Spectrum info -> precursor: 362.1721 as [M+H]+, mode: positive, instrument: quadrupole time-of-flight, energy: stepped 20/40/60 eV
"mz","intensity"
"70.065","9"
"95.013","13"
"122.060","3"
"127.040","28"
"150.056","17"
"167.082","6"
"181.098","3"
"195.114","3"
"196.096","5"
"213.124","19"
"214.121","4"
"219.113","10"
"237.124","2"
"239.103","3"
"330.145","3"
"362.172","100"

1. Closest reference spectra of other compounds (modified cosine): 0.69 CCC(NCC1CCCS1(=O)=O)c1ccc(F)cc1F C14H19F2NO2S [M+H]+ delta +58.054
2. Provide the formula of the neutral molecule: C18H23N3O5
3. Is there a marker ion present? 70.065 = pyrrolinium (proline/pyrrolidine immonium)
4. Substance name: methyl 1-{[(3S)-1-(3-cyclobutyl-1,2-oxazole-4-carbonyl)pyrrolidin-3-yl]carbamoyl}cyclopropane-1-carboxylate
5. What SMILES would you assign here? C1CC1(C(=O)NC1CCN(C(=O)c2conc2C2CCC2)C1)C(=O)OC
